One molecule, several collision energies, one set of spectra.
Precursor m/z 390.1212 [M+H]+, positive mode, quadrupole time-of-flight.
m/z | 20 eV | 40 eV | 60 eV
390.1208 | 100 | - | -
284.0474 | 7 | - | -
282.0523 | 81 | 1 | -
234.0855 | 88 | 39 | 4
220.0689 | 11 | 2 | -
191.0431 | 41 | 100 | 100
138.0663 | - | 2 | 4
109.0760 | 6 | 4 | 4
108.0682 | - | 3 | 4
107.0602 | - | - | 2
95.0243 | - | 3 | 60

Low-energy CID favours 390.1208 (C15H19F3N5O2S+), whereas high-energy CID favours 191.0431 (C7H6F3N2O+).
1. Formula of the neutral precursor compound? C15H18F3N5O2S
2. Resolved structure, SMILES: Cn1cc(C2CS(=O)CCN2C(=O)c2cnn(CCC(F)(F)F)c2)cn1
